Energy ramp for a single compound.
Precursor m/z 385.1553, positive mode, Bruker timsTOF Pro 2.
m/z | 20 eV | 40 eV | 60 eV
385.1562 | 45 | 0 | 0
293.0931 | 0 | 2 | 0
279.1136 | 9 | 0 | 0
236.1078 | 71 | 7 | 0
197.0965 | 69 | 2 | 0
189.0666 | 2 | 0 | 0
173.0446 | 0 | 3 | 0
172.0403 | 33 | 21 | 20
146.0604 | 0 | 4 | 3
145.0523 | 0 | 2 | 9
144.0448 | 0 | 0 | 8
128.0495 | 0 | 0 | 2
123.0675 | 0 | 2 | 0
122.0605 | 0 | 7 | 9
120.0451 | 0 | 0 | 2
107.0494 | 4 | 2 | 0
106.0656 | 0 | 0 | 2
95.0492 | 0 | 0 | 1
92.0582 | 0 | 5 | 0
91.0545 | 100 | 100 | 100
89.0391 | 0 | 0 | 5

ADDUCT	[M+H]+
FRAGMENTS	197.0965 C14H13O+, 172.0403 C10H6NO2+, 91.0545 C7H7+
FORMULA	C24H20N2O3
SMILES	O=C(NCc1ccc(OCc2ccccc2)cc1)c1c[nH]c(=O)c2ccccc12
NAME	N-{[4-(benzyloxy)phenyl]methyl}-1-oxo-1,2-dihydroisoquinoline-4-carboxamide
